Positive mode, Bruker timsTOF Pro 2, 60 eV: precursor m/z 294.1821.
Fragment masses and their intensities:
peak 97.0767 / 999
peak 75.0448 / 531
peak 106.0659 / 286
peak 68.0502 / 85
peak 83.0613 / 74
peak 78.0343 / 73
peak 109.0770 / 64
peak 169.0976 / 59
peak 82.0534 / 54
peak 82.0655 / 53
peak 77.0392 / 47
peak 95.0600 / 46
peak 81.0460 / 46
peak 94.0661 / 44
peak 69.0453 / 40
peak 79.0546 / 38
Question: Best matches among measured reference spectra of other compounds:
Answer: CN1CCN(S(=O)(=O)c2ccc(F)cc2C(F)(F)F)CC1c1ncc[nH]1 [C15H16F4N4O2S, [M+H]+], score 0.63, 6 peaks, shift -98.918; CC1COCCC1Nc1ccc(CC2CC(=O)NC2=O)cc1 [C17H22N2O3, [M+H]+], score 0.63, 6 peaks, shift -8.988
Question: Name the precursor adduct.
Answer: [M+H]+
Question: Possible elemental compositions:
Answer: C15H23N3O3 (+3.0 ppm), C14H28ClNO3 (-3.2 ppm), C13H20FN7 (-5.5 ppm), C15H23F4N (-6.3 ppm); 14 CHNOPSFCl formulas within 10 ppm
Question: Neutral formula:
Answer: C15H23N3O3
Question: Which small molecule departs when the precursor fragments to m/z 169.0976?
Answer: C7H11NO
Question: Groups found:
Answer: amide, methoxy, tertiary amine, pyridine, piperazine
Question: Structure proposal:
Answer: COC(OC)C(=O)N1CCN(CCc2ccncc2)CC1
